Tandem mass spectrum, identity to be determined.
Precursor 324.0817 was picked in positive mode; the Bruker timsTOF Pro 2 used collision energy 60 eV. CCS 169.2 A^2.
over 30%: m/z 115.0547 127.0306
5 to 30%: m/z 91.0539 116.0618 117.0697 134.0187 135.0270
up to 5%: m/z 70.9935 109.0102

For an [M+H]+ ion, the uncharged species has mass 324.0817 - 1.0073 = 323.0744 Da.
Accurate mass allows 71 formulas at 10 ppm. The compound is C14H14FN3O3S (+1.3 ppm, 9 rings plus double bonds).
Annotated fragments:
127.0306 C5H4FN2O+, loss of C9H11NO2S
117.0697 C9H9+, loss of C5H6FN3O3S
116.0618 C4H7FN3+, loss of C10H8O3S
115.0547 C9H7+, loss of C5H8FN3O3S
91.0539 C7H7+, loss of C7H8FN3O3S; benzyl/tropylium
Annotated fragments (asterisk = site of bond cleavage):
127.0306 *C(=O)c1n[nH]c(C)c1F
Candidate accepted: Cc1[nH]nc(C(=O)NC2CCS(=O)(=O)c3ccccc32)c1F, C14H14FN3O3S.
